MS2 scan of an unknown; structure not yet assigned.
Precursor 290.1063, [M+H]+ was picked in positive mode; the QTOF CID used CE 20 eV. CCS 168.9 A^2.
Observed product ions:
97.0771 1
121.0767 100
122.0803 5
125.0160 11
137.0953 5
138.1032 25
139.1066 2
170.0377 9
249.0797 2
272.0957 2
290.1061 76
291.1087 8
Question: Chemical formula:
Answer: C15H16ClN3O
Question: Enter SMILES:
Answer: Clc1ccc(CC(=O)NC(C)c2nccnc2C)cc1
